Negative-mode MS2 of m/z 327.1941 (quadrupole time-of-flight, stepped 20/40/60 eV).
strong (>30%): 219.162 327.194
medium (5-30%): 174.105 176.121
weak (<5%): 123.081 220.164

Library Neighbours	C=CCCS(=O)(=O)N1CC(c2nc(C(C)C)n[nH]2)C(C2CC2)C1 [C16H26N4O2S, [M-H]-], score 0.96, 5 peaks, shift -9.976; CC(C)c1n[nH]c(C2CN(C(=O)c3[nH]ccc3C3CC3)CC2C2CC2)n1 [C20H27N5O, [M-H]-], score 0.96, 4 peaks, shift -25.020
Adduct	[M-H]-
Neutral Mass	328.2012
Formula	C17H24N6O
Fragments	219.162 C12H19N4-, 176.121 C10H14N3-, 174.105 C10H12N3-
Smiles	CC(C)c1n[nH]c(C2CN(C(=O)Cn3cccn3)CC2C2CC2)n1
